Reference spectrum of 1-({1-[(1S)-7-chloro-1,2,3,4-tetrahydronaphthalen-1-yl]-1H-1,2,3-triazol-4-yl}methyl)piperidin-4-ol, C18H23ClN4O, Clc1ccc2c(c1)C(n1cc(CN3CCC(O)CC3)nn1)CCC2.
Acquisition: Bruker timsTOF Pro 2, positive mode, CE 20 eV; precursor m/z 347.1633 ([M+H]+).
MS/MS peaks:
weak at m/z 111.0921, 154.1103.
medium at m/z 114.0918 [C6H12NO+], 137.1078, 155.1181.
strong at m/z 165.0469 [C10H10Cl+], 183.1243 [C8H15N4O+], 347.1636 [C18H24ClN4O+].
Ion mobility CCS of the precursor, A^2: 189.7
